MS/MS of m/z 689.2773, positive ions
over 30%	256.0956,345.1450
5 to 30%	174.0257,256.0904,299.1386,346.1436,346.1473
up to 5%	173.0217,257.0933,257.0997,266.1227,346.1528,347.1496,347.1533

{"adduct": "[2M+H]+", "formula": "C16H19F3N2O3", "instrument": "Bruker timsTOF Pro 2", "collision_energy": "40 eV", "ccs": "245.9"}
